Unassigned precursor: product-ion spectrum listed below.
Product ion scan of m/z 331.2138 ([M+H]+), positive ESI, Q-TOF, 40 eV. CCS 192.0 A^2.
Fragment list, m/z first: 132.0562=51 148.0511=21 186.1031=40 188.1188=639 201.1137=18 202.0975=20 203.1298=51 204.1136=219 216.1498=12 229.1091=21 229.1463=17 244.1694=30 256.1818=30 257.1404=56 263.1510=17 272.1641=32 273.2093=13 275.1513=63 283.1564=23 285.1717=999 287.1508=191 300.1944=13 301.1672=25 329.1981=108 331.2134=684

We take [M+H]+, so the intact neutral weighs 331.2138 - 1.0073 = 330.2065 Da.
Searched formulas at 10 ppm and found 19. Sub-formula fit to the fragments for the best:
C9H28FN8O2P +2.5 ppm, 96%
C18H26N4O2 +2.9 ppm, 99%
C13H27ClN8 +5.5 ppm, 65%
Record: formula C18H26N4O2; mass accuracy +2.9 ppm; RDBE 8; chosen by fragment support.
Fragment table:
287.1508 C15H19N4O2+, loss of C3H8
285.1717 C16H21N4O+, loss of C2H6O
275.1513 C14H19N4O2+, loss of C4H8
257.1404 C14H17N4O+, loss of C4H10O
204.1136 C11H14N3O+, loss of C7H13NO
203.1298 C11H15N4+, loss of C7H12O2
188.1188 C11H14N3+, loss of C7H13NO2
186.1031 C11H12N3+, loss of C7H15NO2
The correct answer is 2-ethyl-2-{3-[6-(piperidin-1-yl)pyridin-3-yl]-1,2,4-oxadiazol-5-yl}butan-1-ol, C18H26N4O2, SMILES C(C)C(CC)(CO)c1nc(-c2ccc(N3CCCCC3)nc2)no1.
